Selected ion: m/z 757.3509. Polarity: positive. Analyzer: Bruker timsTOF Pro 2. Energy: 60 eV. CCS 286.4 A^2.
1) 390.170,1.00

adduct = [2M+Na]+
formula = C20H22FN5O
precursor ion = C40H44F2N10NaO2+
fragments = 390.170 C20H22FN5NaO+
rdbe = 12
